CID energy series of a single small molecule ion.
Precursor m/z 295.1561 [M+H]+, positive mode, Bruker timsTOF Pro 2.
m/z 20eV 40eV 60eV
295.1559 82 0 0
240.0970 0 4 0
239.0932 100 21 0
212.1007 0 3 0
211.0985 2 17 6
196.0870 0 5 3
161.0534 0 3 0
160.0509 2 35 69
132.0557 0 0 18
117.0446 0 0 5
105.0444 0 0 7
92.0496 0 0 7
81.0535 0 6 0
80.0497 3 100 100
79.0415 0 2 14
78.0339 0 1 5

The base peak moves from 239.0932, C13H11N4O+, at the lowest energy to 80.0497, C5H6N+, at the highest.
{"fragments": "239.0932 C13H11N4O+; 211.0985 C12H11N4+; 160.0509 C8H6N3O+; 132.0557 C7H6N3+; 80.0497 C5H6N+; 79.0415 C5H5N+", "formula": "C17H18N4O", "name": "N-(1-tert-butyl-1H-1,3-benzodiazol-2-yl)pyridine-4-carboxamide", "smiles": "CC(C)(C)n1c(NC(=O)c2ccncc2)nc2ccccc21"}
